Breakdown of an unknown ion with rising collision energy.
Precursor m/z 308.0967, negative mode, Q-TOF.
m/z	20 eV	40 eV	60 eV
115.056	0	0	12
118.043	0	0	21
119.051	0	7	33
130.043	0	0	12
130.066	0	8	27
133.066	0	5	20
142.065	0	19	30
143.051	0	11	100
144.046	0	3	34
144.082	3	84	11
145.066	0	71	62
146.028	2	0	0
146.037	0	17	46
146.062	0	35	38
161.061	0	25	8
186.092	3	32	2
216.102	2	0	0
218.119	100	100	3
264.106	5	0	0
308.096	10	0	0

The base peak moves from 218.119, C13H16NO2-, at the lowest energy to 143.051, C10H7O-, at the highest.
ADDUCT	[M-H]-
FRAGMENTS	218.119 C13H16NO2-, 186.092 C12H12NO-, 161.061 C10H9O2-, 146.062 C9H8NO-, 146.037 C9H6O2-, 145.066 C10H9O-, 144.082 C10H10N-, 144.046 C9H6NO-
FORMULA	C15H19NO4S
NAME	3-[3-(2-methoxyphenyl)propanamido]thiolane-3-carboxylic acid
SMILES	COc1ccccc1CCC(=O)NC1(C(=O)O)CCSC1
